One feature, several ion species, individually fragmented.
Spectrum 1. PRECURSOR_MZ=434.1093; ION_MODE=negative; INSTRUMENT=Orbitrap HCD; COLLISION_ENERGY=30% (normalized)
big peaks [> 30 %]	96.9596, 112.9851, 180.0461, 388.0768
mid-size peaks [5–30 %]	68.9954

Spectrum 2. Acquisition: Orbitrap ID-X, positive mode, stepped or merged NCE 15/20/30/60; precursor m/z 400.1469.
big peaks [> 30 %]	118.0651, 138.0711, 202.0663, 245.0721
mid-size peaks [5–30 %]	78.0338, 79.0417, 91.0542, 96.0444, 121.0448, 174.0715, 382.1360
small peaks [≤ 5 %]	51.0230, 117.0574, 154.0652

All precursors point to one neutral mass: 399.1399 from 434.1093 as [M+Cl]-, 399.1396 from 400.1469 as [M+H]+.
{"formula": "C21H19F2N3O3", "fragments": "from the [M+H]+ precursor, 382.1360 C21H18F2N3O2+, 245.0721 C13H10FN2O2+, 202.0663 C12H9FNO+, 138.0711 C8H9FN+, 118.0651 C8H8N+", "smiles": "O=C(NCc1ccc(Oc2cccnc2)c(F)c1)NCC(O)c1ccc(F)cc1"}
